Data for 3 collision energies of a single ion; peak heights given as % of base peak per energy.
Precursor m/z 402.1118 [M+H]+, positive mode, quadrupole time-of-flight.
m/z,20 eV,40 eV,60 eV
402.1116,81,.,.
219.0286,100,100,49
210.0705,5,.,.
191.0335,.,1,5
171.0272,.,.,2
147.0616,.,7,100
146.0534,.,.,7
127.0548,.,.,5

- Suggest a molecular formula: C20H20FN3OS2
- Compound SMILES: Cc1cnc(N2CCN(C(=O)c3cc(C)c(-c4ccc(F)cc4)s3)CC2)s1
